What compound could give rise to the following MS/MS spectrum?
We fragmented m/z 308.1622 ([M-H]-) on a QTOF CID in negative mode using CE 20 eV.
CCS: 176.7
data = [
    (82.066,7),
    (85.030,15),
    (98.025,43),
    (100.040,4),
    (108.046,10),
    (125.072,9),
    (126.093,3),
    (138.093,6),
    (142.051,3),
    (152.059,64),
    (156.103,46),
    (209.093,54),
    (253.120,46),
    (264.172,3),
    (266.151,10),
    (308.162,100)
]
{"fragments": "253.120 C12H17N2O4-, 209.093 C10H13N2O3-, 152.059 C7H8N2O2-", "formula": "C15H23N3O4", "smiles": "CCc1noc(C)c1NC(=O)N1CC(C)OC2(CCOC2)C1"}
